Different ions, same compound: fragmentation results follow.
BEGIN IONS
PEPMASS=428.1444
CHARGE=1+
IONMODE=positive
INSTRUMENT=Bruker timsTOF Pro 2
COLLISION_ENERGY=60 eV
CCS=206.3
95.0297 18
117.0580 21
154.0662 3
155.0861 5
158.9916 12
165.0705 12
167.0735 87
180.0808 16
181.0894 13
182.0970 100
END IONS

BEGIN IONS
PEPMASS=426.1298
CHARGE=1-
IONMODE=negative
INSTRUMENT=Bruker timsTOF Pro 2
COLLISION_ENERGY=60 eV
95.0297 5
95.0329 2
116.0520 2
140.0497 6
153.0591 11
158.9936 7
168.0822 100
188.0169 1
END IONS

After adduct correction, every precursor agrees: 427.1371 from 428.1444 as [M+H]+; 427.1371 from 426.1298 as [M-H]-.
1. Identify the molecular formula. C22H22FN3O3S
2. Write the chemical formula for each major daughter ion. from the [M+H]+ precursor, 182.0970 C13H12N+; 180.0808 C13H10N+; 158.9916 C6H4FO2S+; 155.0861 C12H11+; 95.0297 C6H4F+
3. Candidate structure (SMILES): CN(CC(=O)N1CC=C(c2c[nH]c3ccccc23)CC1)S(=O)(=O)c1ccc(F)cc1
